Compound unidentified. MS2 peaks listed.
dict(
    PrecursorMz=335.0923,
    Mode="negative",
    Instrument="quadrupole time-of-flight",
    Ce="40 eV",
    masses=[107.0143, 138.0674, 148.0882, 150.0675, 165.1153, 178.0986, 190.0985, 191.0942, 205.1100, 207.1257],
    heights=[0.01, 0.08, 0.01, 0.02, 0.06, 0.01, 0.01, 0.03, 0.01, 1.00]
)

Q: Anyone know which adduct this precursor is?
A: [M-H]-
Q: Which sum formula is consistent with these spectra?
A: C15H17ClN4O3
Q: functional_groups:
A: amide, piperidine, furan, pyrazole, aryl chloride
Q: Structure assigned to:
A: N-{3-[1-(5-chlorofuran-2-carbonyl)piperidin-3-yl]-1H-pyrazol-4-yl}acetamide
Q: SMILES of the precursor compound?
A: CC(=O)Nc1c[nH]nc1C1CCCN(C(=O)c2ccc(Cl)o2)C1
